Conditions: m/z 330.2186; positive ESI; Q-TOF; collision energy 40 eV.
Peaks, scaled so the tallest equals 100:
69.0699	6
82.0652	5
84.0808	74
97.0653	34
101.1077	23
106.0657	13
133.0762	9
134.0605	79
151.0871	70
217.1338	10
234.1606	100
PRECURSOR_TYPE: [M+H]+. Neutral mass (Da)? 329.2103. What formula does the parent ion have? C19H28N3O2+. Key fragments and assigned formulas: 234.1606 C13H20N3O+, 217.1338 C13H17N2O+, 151.0871 C8H11N2O+, 134.0605 C8H8NO+, 106.0657 C7H8N+, 101.1077 C5H13N2+, 97.0653 C6H9O+, 84.0808 C5H10N+. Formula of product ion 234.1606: C13H20N3O+. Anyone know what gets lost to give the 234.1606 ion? C6H8O. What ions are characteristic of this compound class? 84.0808 = tetrahydropyridinium (piperidine type). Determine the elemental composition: C19H27N3O2. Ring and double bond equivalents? 8. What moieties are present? amide, pyridine, piperidine. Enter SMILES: CCC1CC1C(=O)N1CCC(NC(=O)Cc2cncc(C)c2)CC1.
